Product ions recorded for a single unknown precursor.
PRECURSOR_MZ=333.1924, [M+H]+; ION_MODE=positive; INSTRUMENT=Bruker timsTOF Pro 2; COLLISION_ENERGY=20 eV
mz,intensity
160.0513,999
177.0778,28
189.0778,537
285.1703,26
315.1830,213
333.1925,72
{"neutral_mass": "332.1848", "precursor_ion": "C17H25N4O3+", "fragments": "315.1830 C17H23N4O2+; 189.0778 C9H9N4O+; 160.0513 C8H6N3O+", "neutral_losses": "H2O (water) to 315.1830", "formula": "C17H24N4O3", "rdbe": "8", "groups": "amide; alcohol; pyrazole; pyrimidine", "smiles": "C1COCCC1(O)C(C)(C)CNC(=O)c1cnn2ccc(C)nc12"}
